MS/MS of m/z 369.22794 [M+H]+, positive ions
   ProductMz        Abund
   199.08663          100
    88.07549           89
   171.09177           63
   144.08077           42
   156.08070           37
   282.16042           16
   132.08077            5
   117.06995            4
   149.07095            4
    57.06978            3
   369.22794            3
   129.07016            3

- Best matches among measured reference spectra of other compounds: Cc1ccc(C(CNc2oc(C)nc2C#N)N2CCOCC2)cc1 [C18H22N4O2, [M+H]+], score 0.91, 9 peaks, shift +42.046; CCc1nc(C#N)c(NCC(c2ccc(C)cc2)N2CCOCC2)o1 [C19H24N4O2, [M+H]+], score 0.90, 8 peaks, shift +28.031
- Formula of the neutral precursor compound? C21H28N4O2
- Anyone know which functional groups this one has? tertiary amine, nitrile, benzene ring, morpholine
- Elucidated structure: Cc1ccc(C(CNc2oc(C(C)(C)C)nc2C#N)N2CCOCC2)cc1
- Instrument: Orbitrap ID-X
- CE: NCE 30
